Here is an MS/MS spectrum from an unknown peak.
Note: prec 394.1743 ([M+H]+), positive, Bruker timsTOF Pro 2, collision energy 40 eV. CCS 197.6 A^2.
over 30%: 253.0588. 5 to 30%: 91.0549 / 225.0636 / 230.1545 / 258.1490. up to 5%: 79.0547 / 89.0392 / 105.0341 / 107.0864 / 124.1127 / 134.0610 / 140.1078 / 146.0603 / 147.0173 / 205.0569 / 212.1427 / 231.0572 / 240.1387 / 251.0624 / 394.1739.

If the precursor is [M+H]+, then M = 394.1743 - 1.0073 = 393.1670 Da.
Of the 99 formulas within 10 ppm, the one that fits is C20H22F3N3O2 (+1.6 ppm, RDBE 10).
Explaining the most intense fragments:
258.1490 C16H20NO2+, loss of C4H3F3N2
253.0588 C12H8F3N2O+, loss of C8H15NO
230.1545 C15H20NO+, loss of C5H3F3N2O
225.0636 C11H8F3N2+, loss of C9H15NO2
205.0569 C11H7F2N2+, loss of C9H16FNO2
140.1078 C8H14NO+, loss of C12H9F3N2O
Correct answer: O=C(c1ccc(Cn2ccc(C(F)(F)F)n2)cc1)N1CCC2(CO)CCCC12 with formula C20H22F3N3O2
